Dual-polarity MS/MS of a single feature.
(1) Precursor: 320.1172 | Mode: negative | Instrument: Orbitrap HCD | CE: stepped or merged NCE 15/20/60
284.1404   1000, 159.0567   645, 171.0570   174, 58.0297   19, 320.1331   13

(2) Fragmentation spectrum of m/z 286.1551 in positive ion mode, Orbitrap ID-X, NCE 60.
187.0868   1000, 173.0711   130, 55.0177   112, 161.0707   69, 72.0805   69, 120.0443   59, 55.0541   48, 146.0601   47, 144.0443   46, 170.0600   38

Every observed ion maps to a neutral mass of 285.1478 from 320.1172 as [M+Cl]-, 285.1478 from 286.1551 as [M+H]+.
Formula:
C16H19N3O2
Annotate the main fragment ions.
from the [M+H]+ precursor, 187.0868 C11H11N2O+, 173.0711 C10H9N2O+, 161.0707 C9H9N2O+, 72.0805 C4H10N+, 55.0177 C3H3O+
Annotated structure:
CC1CC1NC(=O)CCCc1nc2ccccc2c(=O)[nH]1
